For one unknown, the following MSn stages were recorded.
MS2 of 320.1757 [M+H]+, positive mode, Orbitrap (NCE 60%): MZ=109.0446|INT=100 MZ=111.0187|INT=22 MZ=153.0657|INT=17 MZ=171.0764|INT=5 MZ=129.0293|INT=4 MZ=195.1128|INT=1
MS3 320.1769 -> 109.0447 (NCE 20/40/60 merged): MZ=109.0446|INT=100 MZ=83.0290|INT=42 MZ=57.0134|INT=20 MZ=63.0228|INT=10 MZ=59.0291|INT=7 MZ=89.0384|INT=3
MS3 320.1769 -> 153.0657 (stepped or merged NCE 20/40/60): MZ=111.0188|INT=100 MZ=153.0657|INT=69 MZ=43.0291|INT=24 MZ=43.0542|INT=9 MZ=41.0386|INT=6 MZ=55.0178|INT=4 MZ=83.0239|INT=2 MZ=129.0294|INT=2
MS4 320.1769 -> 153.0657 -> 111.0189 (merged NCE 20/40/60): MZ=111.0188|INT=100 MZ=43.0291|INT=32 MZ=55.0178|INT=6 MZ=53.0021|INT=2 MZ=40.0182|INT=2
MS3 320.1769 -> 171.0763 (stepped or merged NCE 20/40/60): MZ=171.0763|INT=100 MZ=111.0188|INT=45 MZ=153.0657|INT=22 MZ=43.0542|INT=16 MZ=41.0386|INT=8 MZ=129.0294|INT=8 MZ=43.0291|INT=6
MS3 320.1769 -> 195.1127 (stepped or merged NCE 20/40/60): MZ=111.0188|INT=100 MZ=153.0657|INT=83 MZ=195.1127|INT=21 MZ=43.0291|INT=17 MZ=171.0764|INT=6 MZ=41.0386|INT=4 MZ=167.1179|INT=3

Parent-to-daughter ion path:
C17H23FN3O2+ -(C10H17N3O2)-> C7H6F+
C17H23FN3O2+ -(C10H14FN)-> C7H9N2O2+ -(C3H6)-> C4H3N2O2+
C17H23FN3O2+ -(C7H8FN)-> C10H15N2O2+
Formula: C17H22FN3O2
Smiles: CCCOc1nn(CCC)cc1C(=O)NCc1ccc(F)cc1
